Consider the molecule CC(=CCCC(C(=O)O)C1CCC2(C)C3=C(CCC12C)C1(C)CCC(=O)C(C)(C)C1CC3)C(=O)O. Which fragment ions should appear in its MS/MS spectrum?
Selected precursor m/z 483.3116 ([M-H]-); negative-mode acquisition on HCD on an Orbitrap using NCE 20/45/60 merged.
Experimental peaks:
[
483.3096 <88%> = C30H43O5-
439.3196 <100%> = C29H43O3-
421.3085 <2%> = C29H41O2-
371.2566 <11%> = C24H35O3-
111.0447 <3%> = C6H7O2-
97.0655 <2%> = C6H9O-
73.0290 <3%> = C3H5O2-
]
